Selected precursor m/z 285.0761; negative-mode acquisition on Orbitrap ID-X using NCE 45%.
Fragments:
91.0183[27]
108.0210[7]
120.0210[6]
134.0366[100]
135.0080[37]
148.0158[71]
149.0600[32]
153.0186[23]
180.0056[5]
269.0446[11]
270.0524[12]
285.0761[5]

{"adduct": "[M-H]-", "formula": "C16H14O5", "class": "Phenylpropanoids and polyketides / Linear 1,3-diarylpropanoids", "smiles": "c1cc(C=CC(=O)c2ccc(O)cc2O)cc(OC)c1O", "name": "Homobutein"}
